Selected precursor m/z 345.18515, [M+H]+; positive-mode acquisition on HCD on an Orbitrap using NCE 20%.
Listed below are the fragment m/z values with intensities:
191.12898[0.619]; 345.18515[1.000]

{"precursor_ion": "C17H25N6S+", "formula": "C17H24N6S", "rdbe": "9", "groups": "piperazine; pyrimidine", "smiles": "CC(C)(C)c1nc2c(c(N3CCN(c4cnsn4)CC3)n1)CCC2", "name": "1-{2-tert-butyl-5H,6H,7H-cyclopenta[d]pyrimidin-4-yl}-4-(1,2,5-thiadiazol-3-yl)piperazine"}
